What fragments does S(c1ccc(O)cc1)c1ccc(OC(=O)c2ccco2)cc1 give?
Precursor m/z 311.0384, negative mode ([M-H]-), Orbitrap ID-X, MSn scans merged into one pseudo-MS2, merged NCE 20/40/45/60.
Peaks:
strong (>30%): 123.998 216.024 311.037
medium (5-30%): 184.052 187.021 215.016 175.022
weak (<5%): 188.029 171.044 217.032
